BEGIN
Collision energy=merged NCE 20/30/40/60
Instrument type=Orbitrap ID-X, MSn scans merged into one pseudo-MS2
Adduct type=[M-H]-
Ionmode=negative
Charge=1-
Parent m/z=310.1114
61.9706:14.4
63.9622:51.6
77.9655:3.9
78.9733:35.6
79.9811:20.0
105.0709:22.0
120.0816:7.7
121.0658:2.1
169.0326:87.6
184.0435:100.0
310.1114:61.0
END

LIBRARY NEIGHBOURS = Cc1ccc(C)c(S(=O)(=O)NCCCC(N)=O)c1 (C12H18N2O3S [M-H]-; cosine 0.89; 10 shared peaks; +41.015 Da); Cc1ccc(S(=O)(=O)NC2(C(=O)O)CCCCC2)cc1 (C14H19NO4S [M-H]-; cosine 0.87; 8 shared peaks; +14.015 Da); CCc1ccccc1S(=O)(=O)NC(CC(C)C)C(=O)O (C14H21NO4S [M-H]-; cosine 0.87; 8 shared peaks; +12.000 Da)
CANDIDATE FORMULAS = C13H23F2NOS2 (-0.8 ppm), C15H21NO4S (-1.5 ppm), C12H19F2NO6 (+2.0 ppm); 15 CHNOPSFCl formulas within 5 ppm
FORMULA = C15H21NO4S
PRECURSOR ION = C15H20NO4S-
FRAGMENTS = 184.0435 C8H10NO2S-; 169.0326 C8H9O2S-; 105.0709 C8H9-; 79.9811 H2NO2S-; 78.9733 HNO2S-; 77.9655 NO2S-; 63.9622 O2S-; 61.9706 NOS-
RDBE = 6
CLASS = Benzenoids > Benzene and substituted derivatives > Benzenesulfonamides
SMILES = Cc1ccc(C)c(S(=O)(=O)NC2(C(=O)O)CCCCC2)c1
